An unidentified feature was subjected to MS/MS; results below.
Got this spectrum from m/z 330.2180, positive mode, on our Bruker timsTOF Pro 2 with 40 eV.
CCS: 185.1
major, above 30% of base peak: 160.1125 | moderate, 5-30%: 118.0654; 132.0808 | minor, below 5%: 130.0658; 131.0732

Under [M+H]+, neutral M equals 330.2180 - 1.0073 = 329.2107 Da.
20 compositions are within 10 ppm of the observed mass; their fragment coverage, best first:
C19H27N3O2 +1.2 ppm, 100%
C15H23N9 +9.4 ppm, 100%
C12H27N9S -0.9 ppm, 98%
C17H26F3N3 +8.6 ppm, 98%
C14H25F2N7 -9.8 ppm, 98%
Fragment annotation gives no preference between C19H27N3O2 and C15H23N9; C19H27N3O2 is the formula (+1.2 ppm, RDBE 8).
Peak-by-peak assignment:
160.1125 C11H14N+, loss of C8H14N2O2
132.0808 C9H10N+, loss of C10H18N2O2
118.0654 C8H8N+, loss of C11H20N2O2
Candidate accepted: CC1CCc2ccccc2N1CCC(=O)NC1CCC(=O)N(C)C1, C19H27N3O2.
Why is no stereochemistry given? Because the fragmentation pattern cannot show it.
